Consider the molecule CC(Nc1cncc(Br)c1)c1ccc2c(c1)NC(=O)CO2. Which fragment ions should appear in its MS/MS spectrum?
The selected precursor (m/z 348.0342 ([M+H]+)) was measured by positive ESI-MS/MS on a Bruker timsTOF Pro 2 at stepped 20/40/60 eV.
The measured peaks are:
m/z, intensité, attribution
91.0556, 0.16, C7H7+
93.0464, 0.02, C5H5N2+
94.0535, 0.20, C5H6N2+
103.0552, 0.04, C8H7+
106.0662, 0.05, C7H8N+
118.0660, 0.02, C8H8N+
119.0500, 0.13, C8H7O+
120.0541, 0.07, 
120.0816, 0.06, C8H10N+
130.0657, 0.02, C9H8N+
131.0500, 0.03, C9H7O+
148.0766, 0.21, C9H10NO+
172.9715, 0.63, C5H6BrN2+
176.0714, 1.00, C10H10NO2+
348.0347, 0.88, C15H15BrN3O2+
CCS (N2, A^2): 179.3
